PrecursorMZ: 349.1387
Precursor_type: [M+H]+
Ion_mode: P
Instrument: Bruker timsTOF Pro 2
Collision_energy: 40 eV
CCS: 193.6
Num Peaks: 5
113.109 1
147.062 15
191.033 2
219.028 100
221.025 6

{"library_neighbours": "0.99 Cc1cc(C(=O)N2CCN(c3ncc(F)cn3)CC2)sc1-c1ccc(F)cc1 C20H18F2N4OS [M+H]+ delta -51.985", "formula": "C18H21FN2O2S", "fragments": "219.028 C12H8FOS+", "smiles": "Cc1cc(C(=O)N2CCN(CCO)CC2)sc1-c1ccc(F)cc1"}
